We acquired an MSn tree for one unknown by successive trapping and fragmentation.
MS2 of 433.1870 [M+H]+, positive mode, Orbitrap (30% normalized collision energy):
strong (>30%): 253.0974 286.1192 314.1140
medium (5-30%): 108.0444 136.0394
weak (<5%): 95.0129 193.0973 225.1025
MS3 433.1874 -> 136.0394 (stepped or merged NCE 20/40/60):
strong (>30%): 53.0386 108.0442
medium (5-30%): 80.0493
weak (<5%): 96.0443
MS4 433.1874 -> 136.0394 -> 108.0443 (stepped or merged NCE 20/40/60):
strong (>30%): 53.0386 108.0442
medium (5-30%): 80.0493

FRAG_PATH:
C24H25N4O4+ -(C17H19N3O2)-> C7H6NO2+ -(CO)-> C6H6NO+
- Which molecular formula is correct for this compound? C24H24N4O4
- Enter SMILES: O=C(c1ccco1)N1CCN(C(=O)c2cccn2CC(=O)N2CCc3ccccc32)CC1
